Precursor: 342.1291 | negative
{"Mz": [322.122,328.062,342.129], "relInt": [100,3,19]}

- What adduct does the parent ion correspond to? [M-H]-
- Which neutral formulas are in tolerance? C14H24ClF2NO4 (+0.5 ppm), C15H22FN3O3S (-0.6 ppm), C13H16F3N7O (-1.4 ppm), C14H21N3O7 (-4.6 ppm); 61 CHNOPSFCl formulas within 10 ppm
- Which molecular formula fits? C15H22FN3O3S
- Connectivity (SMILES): O=S(=O)(NCC1CC1)c1ccc(N2CCCC(F)(CO)C2)nc1
- Instrument: Bruker timsTOF Pro 2
- Collision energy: 20 eV
- CCS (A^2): 184.3
